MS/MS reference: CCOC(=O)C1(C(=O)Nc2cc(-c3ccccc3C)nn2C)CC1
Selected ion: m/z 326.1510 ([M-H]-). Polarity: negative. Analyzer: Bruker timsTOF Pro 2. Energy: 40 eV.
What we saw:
Strong (30-100%)	85.029 [C4H5O2-] / 171.081 / 186.103 [C11H12N3-]
Medium (5-30%)	84.022 / 113.060 [C6H9O2-] / 254.129 [C15H16N3O-]
Weak (0-5%)	98.036 / 113.022 / 184.017 / 184.091 / 185.022 / 197.073 [C12H9N2O-] / 236.118 [C15H14N3-] / 236.128
Ion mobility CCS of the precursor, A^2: 196.8
